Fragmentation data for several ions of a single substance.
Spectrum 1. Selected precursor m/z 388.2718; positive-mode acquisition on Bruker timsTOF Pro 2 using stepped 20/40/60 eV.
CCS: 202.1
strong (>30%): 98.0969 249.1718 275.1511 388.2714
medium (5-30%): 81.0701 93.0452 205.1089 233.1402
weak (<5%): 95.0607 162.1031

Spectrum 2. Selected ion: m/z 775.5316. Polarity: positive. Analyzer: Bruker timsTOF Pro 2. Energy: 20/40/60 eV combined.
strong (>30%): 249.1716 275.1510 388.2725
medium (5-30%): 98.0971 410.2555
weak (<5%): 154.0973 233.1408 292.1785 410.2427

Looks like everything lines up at 387.2645 from 388.2718 as [M+H]+; 387.2622 from 775.5316 as [2M+H]+ neutral.
formula: C21H33N5O2
fragments: from the [M+H]+ precursor, 275.1511 C14H19N4O2+, 249.1718 C13H21N4O+, 205.1089 C10H13N4O+, 98.0969 C6H12N+, 93.0452 C5H5N2+
smiles: CC(=O)N(Cc1cncnc1)C1CCCN(C(=O)NC2CCC(C)CC2)CC1
